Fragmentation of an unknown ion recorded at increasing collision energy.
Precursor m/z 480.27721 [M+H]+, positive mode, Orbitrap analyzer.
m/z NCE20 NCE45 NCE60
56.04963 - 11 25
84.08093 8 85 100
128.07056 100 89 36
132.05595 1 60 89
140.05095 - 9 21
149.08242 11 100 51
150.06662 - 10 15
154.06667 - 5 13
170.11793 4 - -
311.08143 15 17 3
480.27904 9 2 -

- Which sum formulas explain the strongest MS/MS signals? 154.06667 C8H9FNO+; 149.08242 C7H9N4+; 140.05095 C7H7FNO+; 132.05595 C7H6N3+; 84.08093 C5H10N+; 56.04963 C3H6N+
- Write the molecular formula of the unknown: C27H34FN5O2
- Proposed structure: CN1C(=O)C(F)=CC2(C)C3CCC4(C)C(C(=O)NCc5nc6ncccc6[nH]5)CCC4C3CCC12
